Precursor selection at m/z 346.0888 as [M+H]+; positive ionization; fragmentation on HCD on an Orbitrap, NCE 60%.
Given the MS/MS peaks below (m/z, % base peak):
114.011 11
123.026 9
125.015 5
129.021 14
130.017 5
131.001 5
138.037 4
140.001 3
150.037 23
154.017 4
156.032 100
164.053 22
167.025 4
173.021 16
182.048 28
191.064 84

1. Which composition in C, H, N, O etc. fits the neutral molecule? C16H16ClN5S
2. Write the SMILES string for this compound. Cc1cccc2sc(N3CCN(c4ncc(Cl)cn4)CC3)nc12
